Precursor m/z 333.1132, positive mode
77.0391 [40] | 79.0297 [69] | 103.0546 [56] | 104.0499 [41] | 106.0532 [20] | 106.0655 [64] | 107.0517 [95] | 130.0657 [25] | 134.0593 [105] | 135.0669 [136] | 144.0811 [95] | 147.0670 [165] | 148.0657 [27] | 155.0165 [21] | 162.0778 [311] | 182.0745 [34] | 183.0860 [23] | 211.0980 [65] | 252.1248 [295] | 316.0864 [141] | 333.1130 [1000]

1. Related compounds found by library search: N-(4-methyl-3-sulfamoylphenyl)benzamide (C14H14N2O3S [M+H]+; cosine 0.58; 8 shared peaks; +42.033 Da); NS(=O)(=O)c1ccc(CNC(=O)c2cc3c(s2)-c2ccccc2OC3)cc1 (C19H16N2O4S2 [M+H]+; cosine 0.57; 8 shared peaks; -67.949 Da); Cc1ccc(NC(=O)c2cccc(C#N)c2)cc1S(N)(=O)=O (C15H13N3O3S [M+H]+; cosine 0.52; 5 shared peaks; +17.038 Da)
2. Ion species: [M+H]+
3. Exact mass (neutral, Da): 332.1055
4. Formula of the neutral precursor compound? C14H16N6O2S
5. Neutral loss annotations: H3N (ammonia) to 316.0864
6. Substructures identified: sulfonamide; benzene ring
7. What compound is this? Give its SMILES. Cc1nc2ccc(NCCc3ccc(S(N)(=O)=O)cc3)nn2n1
8. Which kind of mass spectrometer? Bruker timsTOF Pro 2
9. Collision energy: stepped 20/40/60 eV
10. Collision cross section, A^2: 163.9
